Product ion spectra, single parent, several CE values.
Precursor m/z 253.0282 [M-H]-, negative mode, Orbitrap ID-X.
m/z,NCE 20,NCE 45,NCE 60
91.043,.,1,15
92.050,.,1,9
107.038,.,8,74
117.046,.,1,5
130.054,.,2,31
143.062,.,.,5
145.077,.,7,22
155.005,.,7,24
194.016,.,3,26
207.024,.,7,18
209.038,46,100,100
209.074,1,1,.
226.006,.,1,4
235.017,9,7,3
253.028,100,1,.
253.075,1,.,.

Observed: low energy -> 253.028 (C10H9N2O4S-) base peak; high energy -> 209.038 (C9H9N2O2S-) base peak.
fragments	209.038 C9H9N2O2S-; 207.024 C9H7N2O2S-; 194.016 C8H6N2O2S-; 155.005 C6H5NO2S-; 145.077 C9H9N2-; 130.054 C8H6N2-; 91.043 C6H5N-
formula	C10H10N2O4S
smiles	O=C(O)CCC1=NS(=O)(=O)c2ccccc2N1
